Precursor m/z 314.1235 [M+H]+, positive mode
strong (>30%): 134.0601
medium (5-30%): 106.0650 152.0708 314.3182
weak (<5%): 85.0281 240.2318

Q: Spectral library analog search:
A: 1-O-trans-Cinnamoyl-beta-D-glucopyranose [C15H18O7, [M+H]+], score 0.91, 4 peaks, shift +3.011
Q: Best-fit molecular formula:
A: C14H19NO7
Q: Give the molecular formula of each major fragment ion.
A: 152.0708 C8H10NO2+; 134.0601 C8H8NO+; 106.0650 C7H8N+
Q: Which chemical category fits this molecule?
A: Fatty Acyls / Fatty acyl glycosides
Q: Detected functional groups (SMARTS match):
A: amide; alcohol; glycoside; benzene ring
Q: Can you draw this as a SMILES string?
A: NC(=O)C(OC1OC(CO)C(O)C(O)C1O)c1ccccc1
Q: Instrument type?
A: Orbitrap ID-X
Q: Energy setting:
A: NCE 20
